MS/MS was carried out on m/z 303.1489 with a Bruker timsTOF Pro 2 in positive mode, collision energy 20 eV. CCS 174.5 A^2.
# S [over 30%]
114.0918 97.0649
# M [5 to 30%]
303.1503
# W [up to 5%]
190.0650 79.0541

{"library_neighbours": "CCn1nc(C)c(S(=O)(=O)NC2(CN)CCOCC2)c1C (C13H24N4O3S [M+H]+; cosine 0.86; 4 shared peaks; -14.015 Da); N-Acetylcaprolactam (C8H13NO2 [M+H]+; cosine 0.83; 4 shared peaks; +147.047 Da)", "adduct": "[M+H]+", "formula": "C12H22N4O3S", "fragments": "114.0918 C6H12NO+, 97.0649 C6H9O+", "smiles": "CC(C)n1cc(S(=O)(=O)NC2(CN)CCOCC2)cn1"}
